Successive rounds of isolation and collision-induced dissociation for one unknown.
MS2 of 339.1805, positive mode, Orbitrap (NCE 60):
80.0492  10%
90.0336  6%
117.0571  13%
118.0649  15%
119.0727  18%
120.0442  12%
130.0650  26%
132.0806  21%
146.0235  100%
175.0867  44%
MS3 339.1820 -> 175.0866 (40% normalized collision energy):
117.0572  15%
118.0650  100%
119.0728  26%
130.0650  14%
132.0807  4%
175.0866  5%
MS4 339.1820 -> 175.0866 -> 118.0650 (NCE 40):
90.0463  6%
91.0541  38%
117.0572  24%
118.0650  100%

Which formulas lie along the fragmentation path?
C19H23N4O2+ -(C9H12N2O)-> C10H11N2O+ -(C2H3NO)-> C8H8N+
Ion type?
[M+H]+
So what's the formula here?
C19H22N4O2
Annotation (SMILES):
c1(NC(=O)N2CCCC2c2cccnc2)ccc(C(=O)NCC)cc1
